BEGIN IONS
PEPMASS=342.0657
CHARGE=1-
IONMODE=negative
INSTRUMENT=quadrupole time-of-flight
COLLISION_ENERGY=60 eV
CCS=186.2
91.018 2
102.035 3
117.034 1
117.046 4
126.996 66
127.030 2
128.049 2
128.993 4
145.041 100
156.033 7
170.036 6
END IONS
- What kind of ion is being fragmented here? [M-H]-
- Parent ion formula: C17H13ClN3O3-
- MS2 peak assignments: 170.036 C9H4N3O-, 145.041 C8H5N2O-, 126.996 C6H4ClO-
- Molecular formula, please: C17H14ClN3O3
- What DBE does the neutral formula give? 12
- Substructures: amide, benzene ring, aryl chloride
- Molecular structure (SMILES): O=C(NCCOc1ccc(Cl)cc1)c1n[nH]c(=O)c2ccccc12
